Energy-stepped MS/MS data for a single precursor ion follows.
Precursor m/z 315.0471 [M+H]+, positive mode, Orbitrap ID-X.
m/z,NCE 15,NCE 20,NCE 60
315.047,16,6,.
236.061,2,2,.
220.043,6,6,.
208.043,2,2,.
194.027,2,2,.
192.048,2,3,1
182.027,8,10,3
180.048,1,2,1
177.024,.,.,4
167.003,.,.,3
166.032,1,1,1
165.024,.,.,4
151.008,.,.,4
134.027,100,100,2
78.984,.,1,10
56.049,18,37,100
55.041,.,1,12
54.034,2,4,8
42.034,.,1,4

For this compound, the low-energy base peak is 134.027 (C4H8NO2S+) and the high-energy base peak is 56.049 (C3H6N+).
Q: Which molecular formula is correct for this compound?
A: C12H14N2O4S2
Q: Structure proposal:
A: N1(S(C)(=O)=O)CC(Oc2nc3c(OC)cccc3s2)C1
